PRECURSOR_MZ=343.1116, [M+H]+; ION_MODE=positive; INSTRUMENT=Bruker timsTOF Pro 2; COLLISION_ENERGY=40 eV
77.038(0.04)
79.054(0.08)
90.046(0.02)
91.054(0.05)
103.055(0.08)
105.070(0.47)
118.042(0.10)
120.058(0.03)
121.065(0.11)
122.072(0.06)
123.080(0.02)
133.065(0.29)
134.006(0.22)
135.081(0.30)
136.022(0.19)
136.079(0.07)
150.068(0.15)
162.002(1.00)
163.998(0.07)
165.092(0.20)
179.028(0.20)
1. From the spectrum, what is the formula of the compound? C18H18N2O3S
2. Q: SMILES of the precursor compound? C(OC)C(NC(=O)c1ccc2ncsc2c1)c1cccc(OC)c1
